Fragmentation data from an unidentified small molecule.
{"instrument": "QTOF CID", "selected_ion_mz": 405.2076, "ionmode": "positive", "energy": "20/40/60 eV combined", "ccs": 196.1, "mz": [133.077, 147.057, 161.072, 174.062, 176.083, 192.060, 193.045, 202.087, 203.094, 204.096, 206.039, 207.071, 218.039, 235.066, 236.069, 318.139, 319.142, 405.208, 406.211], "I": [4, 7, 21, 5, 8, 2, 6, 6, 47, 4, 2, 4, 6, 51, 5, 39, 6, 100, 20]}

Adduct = [M+H]+
Precursor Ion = C19H29N6O2S+
Fragments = 318.139 C15H20N5OS+, 203.094 C10H11N4O+, 161.072 C9H9N2O+
Formula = C19H28N6O2S
Smiles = CC(C)(C)c1nsc(NCC2CCn3ncc(C(=O)N4CCOCC4)c3C2)n1
